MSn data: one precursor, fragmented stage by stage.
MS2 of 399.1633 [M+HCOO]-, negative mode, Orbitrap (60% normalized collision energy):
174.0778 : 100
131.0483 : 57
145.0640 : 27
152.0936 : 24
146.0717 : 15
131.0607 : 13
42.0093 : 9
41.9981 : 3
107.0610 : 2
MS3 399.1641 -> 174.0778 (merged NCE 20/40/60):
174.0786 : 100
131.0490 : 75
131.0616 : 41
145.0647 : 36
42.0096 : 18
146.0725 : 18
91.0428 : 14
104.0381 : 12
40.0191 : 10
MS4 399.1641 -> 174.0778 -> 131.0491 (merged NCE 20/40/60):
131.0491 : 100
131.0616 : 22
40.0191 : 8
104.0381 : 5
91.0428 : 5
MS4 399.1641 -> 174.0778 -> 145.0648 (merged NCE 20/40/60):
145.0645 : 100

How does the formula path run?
C16H19N10O3- -(C8H11N5O3)-> C8H8N5- -(CH3N2)-> C7H5N3-
C16H19N10O3- -(C8H11N5O3)-> C8H8N5- -(HN2)-> C8H7N3-
FORMULA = C15H18N10O
SMILES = Cc1nnnn1-c1cccc(NC(=O)NC2CCc3nnnn3CC2)c1
